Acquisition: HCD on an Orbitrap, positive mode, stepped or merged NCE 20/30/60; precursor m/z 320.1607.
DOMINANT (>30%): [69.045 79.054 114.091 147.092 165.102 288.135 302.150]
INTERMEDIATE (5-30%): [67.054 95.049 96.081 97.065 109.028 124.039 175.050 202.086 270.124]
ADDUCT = [M+H]+
FORMULA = C16H21N3O4
SMILES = COCc1ccoc1C(=O)NC1CC(Cn2cccn2)CC1O
